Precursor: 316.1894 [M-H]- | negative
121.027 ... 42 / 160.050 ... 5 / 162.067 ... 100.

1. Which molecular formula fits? C15H23N7O
2. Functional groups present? tertiary amine; urea; pyrazole
3. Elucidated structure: CC1CC1c1cc(NC(=O)Nc2ccn(CCN(C)C)n2)[nH]n1
4. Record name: 1-{1-[2-(dimethylamino)ethyl]-1H-pyrazol-3-yl}-3-[3-(2-methylcyclopropyl)-1H-pyrazol-5-yl]urea
5. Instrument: Bruker timsTOF Pro 2
6. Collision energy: 40 eV
7. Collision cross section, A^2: 204.9
